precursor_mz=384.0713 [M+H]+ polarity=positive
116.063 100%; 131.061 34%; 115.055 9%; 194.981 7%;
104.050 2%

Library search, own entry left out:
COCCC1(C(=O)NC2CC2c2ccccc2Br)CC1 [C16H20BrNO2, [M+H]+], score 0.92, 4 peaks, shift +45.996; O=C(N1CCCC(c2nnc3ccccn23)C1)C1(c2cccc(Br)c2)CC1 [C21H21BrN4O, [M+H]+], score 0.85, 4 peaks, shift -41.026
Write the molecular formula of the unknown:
C19H18BrN3O
Assign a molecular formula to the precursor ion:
C19H19BrN3O+
Formula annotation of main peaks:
131.061 C8H7N2+; 116.063 C9H8+; 115.055 C9H7+
SMILES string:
CN(Cc1nc2ccccc2[nH]1)C(=O)C1(c2ccc(Br)cc2)CC1
MS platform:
Bruker timsTOF Pro 2
CE:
40 eV
Collision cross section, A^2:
185.6
